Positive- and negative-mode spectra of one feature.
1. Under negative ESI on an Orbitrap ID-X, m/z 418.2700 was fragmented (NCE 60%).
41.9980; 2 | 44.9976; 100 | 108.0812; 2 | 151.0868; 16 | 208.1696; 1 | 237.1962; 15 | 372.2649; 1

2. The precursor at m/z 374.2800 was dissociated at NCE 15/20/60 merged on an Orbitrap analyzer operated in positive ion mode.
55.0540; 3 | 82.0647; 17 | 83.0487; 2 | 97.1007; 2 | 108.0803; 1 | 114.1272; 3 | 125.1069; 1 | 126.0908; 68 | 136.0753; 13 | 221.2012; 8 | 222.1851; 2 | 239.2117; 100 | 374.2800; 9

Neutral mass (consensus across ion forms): 373.2718 from 418.2700 as [M+HCOO]-, 373.2727 from 374.2800 as [M+H]+
Formula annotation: C22H35N3O2
Which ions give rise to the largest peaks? from the [M+HCOO]- precursor, 237.1962 C14H25N2O-, 151.0868 C8H11N2O-
Best-matching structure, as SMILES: Cc1[nH]c(C(=O)N2CCC(CC(=O)NC3CCCCCC3)CC2)c(C)c1C
